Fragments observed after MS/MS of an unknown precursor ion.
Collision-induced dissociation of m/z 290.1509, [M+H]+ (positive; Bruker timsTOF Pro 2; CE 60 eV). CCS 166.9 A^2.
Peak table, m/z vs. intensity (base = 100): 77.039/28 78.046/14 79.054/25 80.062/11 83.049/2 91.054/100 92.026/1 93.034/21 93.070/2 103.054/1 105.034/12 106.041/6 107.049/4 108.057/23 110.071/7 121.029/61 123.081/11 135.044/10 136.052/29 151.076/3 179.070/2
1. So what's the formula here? C15H19N3O3
2. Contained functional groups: amide; methoxy; benzene ring; pyrazole
3. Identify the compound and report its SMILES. COc1cc(C(=O)N(C)c2cnn(C)c2)cc(OC)c1C
